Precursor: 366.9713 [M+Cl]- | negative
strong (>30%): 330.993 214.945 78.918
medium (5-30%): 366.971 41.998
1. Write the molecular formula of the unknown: C11H13BrN2O5
2. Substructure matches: alcohol; pyrimidine
3. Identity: Brivudine
4. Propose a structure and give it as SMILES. O=c1[nH]c(=O)n(C2CC(O)C(CO)O2)cc1C=CBr
5. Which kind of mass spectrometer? Orbitrap ID-X
6. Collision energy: merged NCE 15/20/60
